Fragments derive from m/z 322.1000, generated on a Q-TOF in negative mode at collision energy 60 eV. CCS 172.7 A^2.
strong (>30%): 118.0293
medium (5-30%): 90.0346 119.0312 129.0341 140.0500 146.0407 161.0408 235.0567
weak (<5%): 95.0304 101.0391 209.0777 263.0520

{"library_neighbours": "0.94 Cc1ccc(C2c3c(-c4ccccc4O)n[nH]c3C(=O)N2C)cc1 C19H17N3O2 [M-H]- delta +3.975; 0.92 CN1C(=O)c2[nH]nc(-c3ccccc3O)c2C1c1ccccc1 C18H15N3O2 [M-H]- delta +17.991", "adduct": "[M-H]-", "formula": "C18H14FN3O2", "fragments": "146.0407 C9H5FN-; 129.0341 C9H5O-; 101.0391 C8H5-", "smiles": "CN1C(=O)c2[nH]nc(-c3ccccc3O)c2C1c1ccc(F)cc1"}
